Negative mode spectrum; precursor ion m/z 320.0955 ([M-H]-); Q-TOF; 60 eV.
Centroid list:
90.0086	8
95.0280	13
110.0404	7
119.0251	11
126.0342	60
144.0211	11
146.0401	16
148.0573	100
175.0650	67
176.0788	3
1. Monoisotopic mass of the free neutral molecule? 321.1026
2. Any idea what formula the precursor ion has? C17H11FN5O-
3. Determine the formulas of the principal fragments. 146.0401 C9H5FN-, 144.0211 C7H2N3O-, 119.0251 C6H3N2O-
4. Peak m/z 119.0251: C6H3N2O-
5. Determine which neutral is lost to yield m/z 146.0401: C8H6N4O
6. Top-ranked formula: C17H12FN5O
7. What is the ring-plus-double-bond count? 14
8. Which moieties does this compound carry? amide; nitrile; benzene ring; pyridine; pyrazole; aryl fluoride
9. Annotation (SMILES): Cc1cn(-c2ccc(F)cc2)nc1C(=O)Nc1ccncc1C#N
